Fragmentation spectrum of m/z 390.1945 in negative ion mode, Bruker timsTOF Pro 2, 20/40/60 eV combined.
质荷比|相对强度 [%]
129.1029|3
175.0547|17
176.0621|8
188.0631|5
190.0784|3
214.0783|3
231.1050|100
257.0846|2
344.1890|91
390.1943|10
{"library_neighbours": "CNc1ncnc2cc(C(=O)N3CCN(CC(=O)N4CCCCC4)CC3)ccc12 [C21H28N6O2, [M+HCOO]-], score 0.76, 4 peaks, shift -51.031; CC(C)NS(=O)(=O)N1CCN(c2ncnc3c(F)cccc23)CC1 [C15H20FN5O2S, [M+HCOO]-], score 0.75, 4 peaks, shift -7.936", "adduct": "[M+HCOO]-", "neutral_mass": "345.1965", "candidate_formulas": "C18H24FN5O (-0.6 ppm), C10H28FN7O3S (+1.3 ppm), C21H23N5 (+2.8 ppm), C18H27N5S (-7.0 ppm); 27 CHNOPSFCl formulas within 10 ppm", "formula": "C18H24FN5O", "smiles": "C1C(NC(=O)NC(C)(C)CC)CCc2nnc(-c3ccc(F)cc3)n21"}
